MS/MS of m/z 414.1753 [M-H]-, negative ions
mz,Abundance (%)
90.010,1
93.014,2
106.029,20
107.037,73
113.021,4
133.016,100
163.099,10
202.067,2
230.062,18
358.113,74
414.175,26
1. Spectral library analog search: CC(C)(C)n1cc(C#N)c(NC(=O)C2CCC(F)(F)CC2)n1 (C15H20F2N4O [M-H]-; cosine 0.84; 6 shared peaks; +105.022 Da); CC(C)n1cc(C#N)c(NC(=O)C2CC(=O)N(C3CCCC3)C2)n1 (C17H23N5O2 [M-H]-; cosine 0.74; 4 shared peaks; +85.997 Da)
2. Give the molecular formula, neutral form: C21H23F2N5O2
3. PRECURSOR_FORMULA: C21H22F2N5O2-
4. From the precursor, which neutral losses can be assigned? C4H8 (butene) to 358.113
5. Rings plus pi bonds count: 12
6. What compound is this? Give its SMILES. CC(C)(C)n1cc(C#N)c(NC(=O)C2CCN(C(=O)c3ccc(F)cc3F)CC2)n1
7. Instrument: Bruker timsTOF Pro 2
8. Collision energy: 40 eV
9. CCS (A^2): 210.3
